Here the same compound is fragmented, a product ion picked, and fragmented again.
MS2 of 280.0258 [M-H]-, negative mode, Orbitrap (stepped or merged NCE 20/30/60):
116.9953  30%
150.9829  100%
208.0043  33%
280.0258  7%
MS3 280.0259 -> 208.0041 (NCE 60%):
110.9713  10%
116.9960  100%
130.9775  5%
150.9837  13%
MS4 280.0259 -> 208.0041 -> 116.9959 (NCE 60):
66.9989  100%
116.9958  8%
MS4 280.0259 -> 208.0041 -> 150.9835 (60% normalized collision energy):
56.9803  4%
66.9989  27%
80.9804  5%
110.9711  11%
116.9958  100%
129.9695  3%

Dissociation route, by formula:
C10H9F3NO3S- -(FH5O3)-> C10H4F2NS-
{"formula": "C10H10F3NO3S", "smiles": "FC(F)(F)c1sccc1C(=O)N(C)CCC(=O)O"}
